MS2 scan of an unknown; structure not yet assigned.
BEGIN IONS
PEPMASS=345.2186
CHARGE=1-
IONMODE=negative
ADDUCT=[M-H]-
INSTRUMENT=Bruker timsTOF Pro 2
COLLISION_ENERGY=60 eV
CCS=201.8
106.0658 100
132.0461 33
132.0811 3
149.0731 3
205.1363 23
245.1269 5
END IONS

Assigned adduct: [M-H]-. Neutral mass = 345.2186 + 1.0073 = 346.2259 Da.
Elemental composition C20H30N2O3 (+0.7 ppm, RDBE 7), picked from 19 formulas within 10 ppm.
Key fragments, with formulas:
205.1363 C12H17N2O-, loss of C8H12O2
149.0731 C8H9N2O-, loss of C12H20O2
132.0811 C9H10N-, loss of C11H19NO3
132.0461 C8H6NO-, loss of C12H23NO2
106.0658 C7H8N-, loss of C13H21NO3
Structural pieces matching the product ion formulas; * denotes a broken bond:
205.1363 *Nc1ccc(C(=O)NC(C)CC)cc1C
149.0731 *NC(=O)c1ccc(N*)c(C)c1
106.0658 *Nc1ccc(*)cc1C
Conclusion: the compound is CCC(C)NC(=O)c1ccc(NC(=O)CCC2CCCCO2)c(C)c1, formula C20H30N2O3.
